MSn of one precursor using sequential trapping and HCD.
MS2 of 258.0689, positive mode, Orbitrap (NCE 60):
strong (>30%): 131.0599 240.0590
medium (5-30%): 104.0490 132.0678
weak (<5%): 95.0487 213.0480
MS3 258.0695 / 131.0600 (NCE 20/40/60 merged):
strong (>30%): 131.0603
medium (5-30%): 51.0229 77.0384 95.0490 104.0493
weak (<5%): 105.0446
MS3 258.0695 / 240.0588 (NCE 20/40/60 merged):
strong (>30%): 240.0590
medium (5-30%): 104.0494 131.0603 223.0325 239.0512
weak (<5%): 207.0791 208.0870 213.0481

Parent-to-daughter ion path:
C13H12N3OS+, minus C5H5NOS gives C8H7N2+
C13H12N3OS+, minus H2O gives C13H10N3S+
What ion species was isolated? [M+H]+. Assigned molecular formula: C13H11N3OS. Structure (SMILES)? ON=C(Cc1nc2ccccc2[nH]1)c1cccs1.
